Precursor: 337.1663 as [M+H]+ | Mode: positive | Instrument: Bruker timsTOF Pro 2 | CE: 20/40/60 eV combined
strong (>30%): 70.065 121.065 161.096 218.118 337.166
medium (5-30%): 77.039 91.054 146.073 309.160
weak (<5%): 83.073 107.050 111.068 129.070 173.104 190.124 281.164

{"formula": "C19H20N4O2", "groups": "amide, methoxy, benzene ring, pyrrolidine", "smiles": "COc1ccc(C2CCCN2C(=O)Cn2nnc3ccccc32)cc1"}
